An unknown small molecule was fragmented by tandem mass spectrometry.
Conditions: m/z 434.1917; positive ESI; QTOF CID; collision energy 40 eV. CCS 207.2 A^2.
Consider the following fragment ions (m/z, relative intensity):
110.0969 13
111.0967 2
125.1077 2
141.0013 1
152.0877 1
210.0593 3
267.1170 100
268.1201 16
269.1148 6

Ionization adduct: [M+H]+
Which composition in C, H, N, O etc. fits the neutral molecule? C22H28FN3O3S
Which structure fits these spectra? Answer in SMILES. c1cccc(S(=O)(=O)NC2CCN(C(C)C(=O)N(C)Cc3cccc(F)c3)CC2)c1
